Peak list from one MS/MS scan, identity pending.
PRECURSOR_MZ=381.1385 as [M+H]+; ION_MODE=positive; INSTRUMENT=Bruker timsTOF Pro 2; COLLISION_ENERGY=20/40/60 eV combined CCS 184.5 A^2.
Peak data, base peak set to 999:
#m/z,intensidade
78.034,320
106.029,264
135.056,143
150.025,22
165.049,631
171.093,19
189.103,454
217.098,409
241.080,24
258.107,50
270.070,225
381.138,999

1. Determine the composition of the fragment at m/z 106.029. C6H4NO+
2. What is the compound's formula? C20H20N4O2S
3. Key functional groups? amide, benzene ring, pyridine, piperidine, thiazole
4. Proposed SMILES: Cc1cccc2sc(NC(=O)C3CCN(C(=O)c4ccccn4)CC3)nc12
5. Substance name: N-(4-methyl-1,3-benzothiazol-2-yl)-1-(pyridine-2-carbonyl)piperidine-4-carboxamide
